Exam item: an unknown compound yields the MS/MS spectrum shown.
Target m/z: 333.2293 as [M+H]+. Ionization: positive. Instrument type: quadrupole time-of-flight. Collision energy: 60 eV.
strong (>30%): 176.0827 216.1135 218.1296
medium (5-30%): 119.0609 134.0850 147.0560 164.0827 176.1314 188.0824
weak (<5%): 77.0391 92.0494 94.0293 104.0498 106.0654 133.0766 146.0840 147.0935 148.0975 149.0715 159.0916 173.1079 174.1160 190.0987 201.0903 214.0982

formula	C18H28N4O2
smiles	Cc1cc(CNC(=O)N2CCC(O)C2(C)C)cc(N2CCCC2)n1
name	3-hydroxy-2,2-dimethyl-N-{[2-methyl-6-(pyrrolidin-1-yl)pyridin-4-yl]methyl}pyrrolidine-1-carboxamide
